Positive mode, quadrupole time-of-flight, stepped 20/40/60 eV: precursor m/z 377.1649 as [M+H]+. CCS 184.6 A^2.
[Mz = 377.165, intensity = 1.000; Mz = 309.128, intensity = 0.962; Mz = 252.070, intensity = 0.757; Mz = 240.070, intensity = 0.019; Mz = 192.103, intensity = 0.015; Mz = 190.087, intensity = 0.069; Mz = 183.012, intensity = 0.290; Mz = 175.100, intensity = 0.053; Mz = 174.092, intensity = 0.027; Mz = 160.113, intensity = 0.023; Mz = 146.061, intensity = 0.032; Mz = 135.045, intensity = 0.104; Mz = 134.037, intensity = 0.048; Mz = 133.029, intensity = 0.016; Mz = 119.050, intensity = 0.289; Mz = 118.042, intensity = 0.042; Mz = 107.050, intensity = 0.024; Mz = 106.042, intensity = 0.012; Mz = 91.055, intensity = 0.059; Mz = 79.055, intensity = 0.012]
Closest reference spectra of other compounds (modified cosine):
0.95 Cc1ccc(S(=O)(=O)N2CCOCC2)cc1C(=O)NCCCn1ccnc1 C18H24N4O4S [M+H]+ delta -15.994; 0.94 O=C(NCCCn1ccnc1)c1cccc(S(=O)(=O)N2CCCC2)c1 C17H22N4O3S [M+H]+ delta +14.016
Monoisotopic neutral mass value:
376.1569
Formula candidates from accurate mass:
C18H24N4O3S (+1.9 ppm), C18H27ClF2N2S (+6.6 ppm), C12H24ClF3N6O2 (-6.7 ppm); 97 CHNOPSFCl formulas within 10 ppm
What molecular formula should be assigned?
C18H24N4O3S
2D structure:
Cc1ccc(S(=O)(=O)N2CCCC2)cc1C(=O)NCCCn1ccnc1
